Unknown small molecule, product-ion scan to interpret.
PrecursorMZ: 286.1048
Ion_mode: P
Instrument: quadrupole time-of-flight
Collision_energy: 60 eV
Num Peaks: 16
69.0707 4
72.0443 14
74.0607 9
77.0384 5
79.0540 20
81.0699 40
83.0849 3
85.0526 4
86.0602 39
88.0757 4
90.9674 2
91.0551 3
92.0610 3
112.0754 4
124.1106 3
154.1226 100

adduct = [M+H]+
formula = C12H19N3OS2
smiles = CSc1nnc(CN2CCOC3CCCCC32)s1
